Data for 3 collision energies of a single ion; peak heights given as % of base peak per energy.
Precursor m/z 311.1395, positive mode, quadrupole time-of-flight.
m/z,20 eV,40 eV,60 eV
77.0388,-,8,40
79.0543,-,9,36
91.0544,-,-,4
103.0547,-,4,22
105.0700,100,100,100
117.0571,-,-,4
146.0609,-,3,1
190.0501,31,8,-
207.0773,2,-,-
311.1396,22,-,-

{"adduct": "[M+H]+", "fragments": "190.0501 C10H8NO3+, 105.0700 C8H9+, 103.0547 C8H7+, 79.0543 C6H7+, 77.0388 C6H5+", "formula": "C18H18N2O3", "smiles": "Cc1ccc(CNC(=O)c2ccc(N3CCOC3=O)cc2)cc1"}
